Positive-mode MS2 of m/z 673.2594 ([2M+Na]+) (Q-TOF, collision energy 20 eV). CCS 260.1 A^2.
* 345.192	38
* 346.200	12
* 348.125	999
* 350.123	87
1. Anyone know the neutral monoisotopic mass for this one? 325.1348
2. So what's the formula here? C16H23NO4S
3. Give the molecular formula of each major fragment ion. 348.125 C16H23NNaO4S+
4. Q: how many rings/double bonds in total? 6
